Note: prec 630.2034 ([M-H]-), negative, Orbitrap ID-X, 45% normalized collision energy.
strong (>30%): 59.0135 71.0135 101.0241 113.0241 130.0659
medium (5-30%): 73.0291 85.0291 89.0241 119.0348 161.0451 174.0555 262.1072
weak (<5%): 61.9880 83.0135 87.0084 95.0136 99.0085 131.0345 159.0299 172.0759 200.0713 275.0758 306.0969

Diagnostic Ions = 113.0241 = hexuronic-acid or hexose ring fragment, 59.0135 = acetate or sugar cross-ring ion
Formula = C27H37NO16
Smiles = O=C(O)Cc1cn(C2OCC(OC3OC(CO)C(O)C(O)C3O)C(O)C2OC2OC(CO)C(O)C(O)C2O)c2ccccc12
